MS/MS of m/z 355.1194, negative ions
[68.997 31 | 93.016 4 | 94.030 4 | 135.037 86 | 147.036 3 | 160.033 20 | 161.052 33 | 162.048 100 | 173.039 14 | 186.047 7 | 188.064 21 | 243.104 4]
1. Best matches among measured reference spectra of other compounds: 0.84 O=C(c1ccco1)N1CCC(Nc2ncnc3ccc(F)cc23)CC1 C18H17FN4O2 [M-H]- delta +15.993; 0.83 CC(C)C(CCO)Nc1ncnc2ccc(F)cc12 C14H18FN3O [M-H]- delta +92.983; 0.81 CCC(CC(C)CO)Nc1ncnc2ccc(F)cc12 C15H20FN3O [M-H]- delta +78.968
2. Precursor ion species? [M-H]-
3. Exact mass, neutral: 356.1260
4. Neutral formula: C16H16F4N4O
5. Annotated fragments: 243.104 C13H12FN4-; 186.047 C10H5FN3-; 161.052 C9H6FN2-; 147.036 C8H4FN2-; 94.030 C5H4NO-; 68.997 CF3-
6. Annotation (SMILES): c1(F)ccc2ncnc(NC3CCC(C(F)(F)F)N(C(C)=O)C3)c2c1
7. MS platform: Bruker timsTOF Pro 2
8. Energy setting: 60 eV
9. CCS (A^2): 175.0
